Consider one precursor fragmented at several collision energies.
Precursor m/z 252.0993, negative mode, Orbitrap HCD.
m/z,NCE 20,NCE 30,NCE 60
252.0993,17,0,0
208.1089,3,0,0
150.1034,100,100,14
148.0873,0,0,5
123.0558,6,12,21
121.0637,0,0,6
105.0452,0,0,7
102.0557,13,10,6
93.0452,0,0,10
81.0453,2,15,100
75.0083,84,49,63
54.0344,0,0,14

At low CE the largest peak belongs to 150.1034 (C8H12N3-); by high CE, 81.0453 (C4H5N2-) is largest.
1. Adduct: [M-H]-
2. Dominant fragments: 150.1034 C8H12N3-; 123.0558 C6H7N2O-; 102.0557 C4H8NO2-; 81.0453 C4H5N2-; 75.0083 C2H3O3-; 54.0344 C3H4N-
3. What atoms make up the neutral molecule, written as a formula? C11H15N3O4
4. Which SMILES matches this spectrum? CCN1C(=O)COC(C(=O)O)C1c1ccnn1C
